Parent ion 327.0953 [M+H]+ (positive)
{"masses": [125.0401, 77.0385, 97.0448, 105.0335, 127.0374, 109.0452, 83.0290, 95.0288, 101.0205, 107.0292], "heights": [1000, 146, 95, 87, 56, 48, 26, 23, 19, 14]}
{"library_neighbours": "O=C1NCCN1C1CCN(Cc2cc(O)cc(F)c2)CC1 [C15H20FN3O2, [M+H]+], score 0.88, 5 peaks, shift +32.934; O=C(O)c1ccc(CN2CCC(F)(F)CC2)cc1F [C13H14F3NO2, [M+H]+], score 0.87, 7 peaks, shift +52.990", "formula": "C15H13F3N2O3", "fragments": "125.0401 C7H6FO+; 109.0452 C7H6F+; 105.0335 C7H5O+; 97.0448 C6H6F+; 77.0385 C6H5+", "diagnostic_ions": "109.0452 = fluorobenzyl; 77.0385 = phenyl", "smiles": "O=c1c2c(ncn1Cc1cccc(F)c1OC(F)F)CCOC2", "instrument": "Bruker timsTOF Pro 2", "collision_energy": "60 eV", "ccs": "165.7"}
